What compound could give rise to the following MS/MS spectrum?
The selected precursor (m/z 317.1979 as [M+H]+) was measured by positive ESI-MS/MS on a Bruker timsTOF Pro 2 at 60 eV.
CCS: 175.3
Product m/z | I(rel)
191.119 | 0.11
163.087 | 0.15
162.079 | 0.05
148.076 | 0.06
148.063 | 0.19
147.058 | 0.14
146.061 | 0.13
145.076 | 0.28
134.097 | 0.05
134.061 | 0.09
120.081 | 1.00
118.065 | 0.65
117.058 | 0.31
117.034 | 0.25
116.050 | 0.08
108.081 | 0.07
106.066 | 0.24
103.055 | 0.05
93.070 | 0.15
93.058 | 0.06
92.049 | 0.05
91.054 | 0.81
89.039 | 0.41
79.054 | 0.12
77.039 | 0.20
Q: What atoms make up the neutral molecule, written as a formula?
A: C17H24N4O2
Q: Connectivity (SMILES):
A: n1oc(CNc2cc(C(=O)NCC)ccc2C)nc1CCCC
Q: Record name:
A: 3-{[(3-butyl-1,2,4-oxadiazol-5-yl)methyl]amino}-N-ethyl-4-methylbenzamide
